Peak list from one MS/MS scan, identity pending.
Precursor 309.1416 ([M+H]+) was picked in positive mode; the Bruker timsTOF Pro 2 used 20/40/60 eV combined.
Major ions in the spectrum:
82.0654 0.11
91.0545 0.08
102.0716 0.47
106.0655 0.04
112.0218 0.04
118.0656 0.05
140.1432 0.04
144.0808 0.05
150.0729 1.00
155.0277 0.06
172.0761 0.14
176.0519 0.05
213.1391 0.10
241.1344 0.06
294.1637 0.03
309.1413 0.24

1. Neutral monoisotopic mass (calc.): 308.1336
2. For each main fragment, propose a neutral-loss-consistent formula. 172.0761 C11H10NO+, 150.0729 C6H10F2NO+, 102.0716 C5H9FN+
3. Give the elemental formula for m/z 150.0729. C6H10F2NO+
4. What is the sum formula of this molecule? C16H18F2N2O2
5. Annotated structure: Cc1ccc(-c2cc(CN3CCC(OC(F)F)C3)on2)cc1
6. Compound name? 5-{[(3S)-3-(difluoromethoxy)pyrrolidin-1-yl]methyl}-3-(4-methylphenyl)-1,2-oxazole
